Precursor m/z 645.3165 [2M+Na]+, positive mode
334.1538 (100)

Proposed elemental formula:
C18H21N3O2
Looking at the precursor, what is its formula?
C36H42N6NaO4+
For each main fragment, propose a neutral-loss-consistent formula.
334.1538 C18H21N3NaO2+
Instrument:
Bruker timsTOF Pro 2
Energy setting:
20 eV
Collision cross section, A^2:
248.3
